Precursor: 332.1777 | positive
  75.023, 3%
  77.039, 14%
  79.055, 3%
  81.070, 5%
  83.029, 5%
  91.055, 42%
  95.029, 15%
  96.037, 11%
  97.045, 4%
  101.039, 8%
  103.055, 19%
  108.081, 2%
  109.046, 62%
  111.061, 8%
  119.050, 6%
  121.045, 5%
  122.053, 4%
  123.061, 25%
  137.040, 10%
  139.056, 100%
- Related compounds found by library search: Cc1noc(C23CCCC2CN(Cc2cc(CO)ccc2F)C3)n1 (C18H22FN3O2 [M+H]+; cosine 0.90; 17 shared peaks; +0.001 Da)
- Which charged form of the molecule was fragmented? [M+H]+
- Formula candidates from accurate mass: C20H26ClNO (+0.4 ppm), C18H22FN3O2 (+2.5 ppm), C13H23ClFN7 (+5.1 ppm), C11H19F2N9O (+7.1 ppm); 38 CHNOPSFCl formulas within 10 ppm
- Candidate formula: C18H22FN3O2
- Determine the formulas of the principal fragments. 139.056 C8H8FO+, 109.046 C7H6F+, 91.055 C7H7+
- What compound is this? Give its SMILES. Cc1nnc(C23CCCC2CN(Cc2cc(CO)ccc2F)C3)o1
- MS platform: Bruker timsTOF Pro 2
- CE: 60 eV
- CCS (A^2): 179.7
